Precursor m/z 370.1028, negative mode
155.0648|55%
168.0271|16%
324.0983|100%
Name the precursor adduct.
[M+HCOO]-
What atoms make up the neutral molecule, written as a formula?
C15H17F2N3OS
Major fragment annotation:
324.0983 C15H16F2N3OS-; 168.0271 C8H4F2NO-; 155.0648 C7H11N2S-
List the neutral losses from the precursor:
CH2O2 (formic acid from the adduct) to 324.0983
Structure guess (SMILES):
CCc1nc(C(C)NC(=O)NCc2cc(F)cc(F)c2)cs1
Instrument:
Bruker timsTOF Pro 2
Which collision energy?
20 eV
Collision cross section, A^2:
190.4
